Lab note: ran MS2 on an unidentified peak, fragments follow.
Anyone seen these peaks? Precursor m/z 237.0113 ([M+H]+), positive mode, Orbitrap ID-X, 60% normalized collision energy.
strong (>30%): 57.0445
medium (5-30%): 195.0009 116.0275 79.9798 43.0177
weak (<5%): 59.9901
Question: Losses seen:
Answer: C2H2O (ketene) to 195.0009
Question: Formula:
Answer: C5H8N4O3S2
Question: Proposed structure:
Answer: CC(=O)N=c1sc(S(N)(=O)=O)nn1C
Question: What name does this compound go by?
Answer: methazolamide
